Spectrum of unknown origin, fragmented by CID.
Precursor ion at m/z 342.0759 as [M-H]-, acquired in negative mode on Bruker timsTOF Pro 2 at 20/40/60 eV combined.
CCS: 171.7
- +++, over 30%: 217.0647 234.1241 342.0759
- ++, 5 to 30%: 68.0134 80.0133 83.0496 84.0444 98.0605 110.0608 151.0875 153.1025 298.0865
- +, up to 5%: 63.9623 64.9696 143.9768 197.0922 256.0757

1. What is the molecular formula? C13H17N3O6S
2. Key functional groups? carboxylic acid; amide; sulfonamide; piperazine
3. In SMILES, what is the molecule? O=C(O)C1(C(=O)N2CCN(S(=O)(=O)Cc3ccon3)CC2)CC1
